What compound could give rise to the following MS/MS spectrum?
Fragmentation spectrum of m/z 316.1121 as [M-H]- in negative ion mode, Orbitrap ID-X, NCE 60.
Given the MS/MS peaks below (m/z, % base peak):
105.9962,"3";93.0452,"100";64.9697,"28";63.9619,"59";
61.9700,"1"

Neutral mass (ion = [M-H]-): 316.1121 + 1.0073 = 317.1194 Da.
At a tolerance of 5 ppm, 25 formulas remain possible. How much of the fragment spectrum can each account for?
C16H19N3O2S -1.3 ppm, 100%
C11H19F4N3OS +2.8 ppm, 53%
C13H20FN3O3S -4.9 ppm, 100%
Result: C16H19N3O2S (-1.3 ppm, RDBE 9). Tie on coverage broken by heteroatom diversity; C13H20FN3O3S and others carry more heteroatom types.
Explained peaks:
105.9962 C2H4NO2S-, loss of C14H14N2
93.0452 C5H5N2-, loss of C11H13NO2S
64.9697 HO2S-, loss of C16H17N3
63.9619 O2S-, loss of C16H18N3
Fragment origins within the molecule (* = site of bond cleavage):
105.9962 *CCS(=O)(=O)N*
93.0452 *N(*)c1ccccn1
This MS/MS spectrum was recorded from O=S(=O)(CCc1ccccc1)NC1CN(c2ccccn2)C1, which has the formula C16H19N3O2S.
